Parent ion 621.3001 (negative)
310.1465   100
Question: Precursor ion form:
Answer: [2M-H]-
Question: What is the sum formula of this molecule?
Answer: C16H22FNO4
Question: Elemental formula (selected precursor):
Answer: C32H43F2N2O8-
Question: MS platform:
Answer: Bruker timsTOF Pro 2
Question: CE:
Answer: 20 eV
Question: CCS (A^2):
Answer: 241.6
